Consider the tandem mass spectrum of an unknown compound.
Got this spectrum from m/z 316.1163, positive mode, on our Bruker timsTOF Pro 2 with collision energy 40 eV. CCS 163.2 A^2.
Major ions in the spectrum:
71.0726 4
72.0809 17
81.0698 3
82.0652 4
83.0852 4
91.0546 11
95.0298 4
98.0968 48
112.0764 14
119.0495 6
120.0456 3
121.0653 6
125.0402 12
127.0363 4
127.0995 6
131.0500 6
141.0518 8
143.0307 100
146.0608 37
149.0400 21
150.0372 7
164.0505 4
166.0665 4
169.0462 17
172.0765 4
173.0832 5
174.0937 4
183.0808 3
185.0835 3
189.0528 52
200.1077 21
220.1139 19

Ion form [M+H-NH3]+; neutral M computed as 316.1163 + 16.0193 = 332.1356.
For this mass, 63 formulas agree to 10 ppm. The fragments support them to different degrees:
C10H17FN8O4 -0.3 ppm, 100%
C15H19F3N2O3 +2.4 ppm, 99%
C15H22F2N2O2S -4.3 ppm, 99%
C18H18F2N2O2 +5.8 ppm, 100%
Same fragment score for C15H19F3N2O3 and C10H17FN8O4; reported formula C15H19F3N2O3 (error +2.4 ppm, RDBE 6).
Taking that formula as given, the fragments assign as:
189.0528 C9H8F3O+, loss of C6H9NO2
169.0462 C9H7F2O+, loss of C6H10FNO2
149.0400 C9H6FO+, loss of C6H11F2NO2
143.0307 C7H5F2O+, loss of C8H12FNO2
98.0968 C6H12N+, loss of C9H5F3O3
It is 2,2-dimethyl-3-{2-[2-(trifluoromethyl)phenoxy]propanamido}propanamide, C15H19F3N2O3; SMILES string CC(C)(CNC(=O)C(C)Oc1ccccc1C(F)(F)F)C(N)=O.
